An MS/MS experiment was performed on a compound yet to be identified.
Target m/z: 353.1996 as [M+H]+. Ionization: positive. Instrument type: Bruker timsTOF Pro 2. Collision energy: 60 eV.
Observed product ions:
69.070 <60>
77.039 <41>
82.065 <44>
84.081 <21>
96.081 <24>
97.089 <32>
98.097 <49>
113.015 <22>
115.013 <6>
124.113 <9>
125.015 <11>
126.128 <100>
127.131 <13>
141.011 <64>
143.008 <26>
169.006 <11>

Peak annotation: 141.011 C7H6ClO+, 126.128 C8H16N+, 98.097 C6H12N+, 97.089 C6H11N+, 96.081 C6H10N+, 82.065 C5H8N+, 77.039 C6H5+, 69.070 C5H9+
Label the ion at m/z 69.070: C5H9+
Proposed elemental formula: C19H29ClN2O2
RDBE: 6
Annotated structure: CCOc1c(Cl)cccc1CC(=O)N(C)C1CCN(CC)CC1C
